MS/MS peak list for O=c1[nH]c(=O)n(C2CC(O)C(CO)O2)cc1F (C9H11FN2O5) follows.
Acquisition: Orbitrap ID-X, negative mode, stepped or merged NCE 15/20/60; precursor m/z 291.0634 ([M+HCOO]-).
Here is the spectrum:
"mass/charge","rel. int."
"245.057","100"
"41.998","22"
"155.026","14"
"44.998","11"
"129.010","4"
"112.020","3"
